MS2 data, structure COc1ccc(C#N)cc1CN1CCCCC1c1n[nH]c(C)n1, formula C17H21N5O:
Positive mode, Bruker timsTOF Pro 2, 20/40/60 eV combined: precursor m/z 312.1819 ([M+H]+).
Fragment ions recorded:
DOMINANT [> 30 %] at m/z 116.050	146.061	229.134	312.183.
INTERMEDIATE [5–30 %] at m/z 84.057	89.039	118.066.
MINOR [≤ 5 %] at m/z 91.055	144.055	165.114.
